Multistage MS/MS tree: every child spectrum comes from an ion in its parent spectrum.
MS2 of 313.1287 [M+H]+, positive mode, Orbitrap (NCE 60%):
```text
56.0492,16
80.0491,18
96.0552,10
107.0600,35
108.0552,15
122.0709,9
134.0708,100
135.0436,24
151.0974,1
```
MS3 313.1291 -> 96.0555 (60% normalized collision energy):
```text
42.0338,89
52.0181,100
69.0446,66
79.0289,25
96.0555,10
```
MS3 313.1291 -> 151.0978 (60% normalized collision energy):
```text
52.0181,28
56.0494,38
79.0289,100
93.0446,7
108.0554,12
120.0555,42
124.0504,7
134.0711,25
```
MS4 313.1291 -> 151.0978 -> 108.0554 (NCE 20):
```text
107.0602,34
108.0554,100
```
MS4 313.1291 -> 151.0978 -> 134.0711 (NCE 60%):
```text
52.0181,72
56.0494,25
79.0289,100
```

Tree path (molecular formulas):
C16H17N4O3+ -(C12H11NO3)-> C4H6N3+
C16H17N4O3+ -(C9H6O3)-> C7H11N4+ -(C2H5N)-> C5H6N3+
C16H17N4O3+ -(C9H6O3)-> C7H11N4+ -(H3N)-> C7H8N3+
1. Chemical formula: C16H16N4O3
2. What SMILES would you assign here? O=C(Cc1ccc2c(c1)OCO2)N1CC(Nc2ccncn2)C1
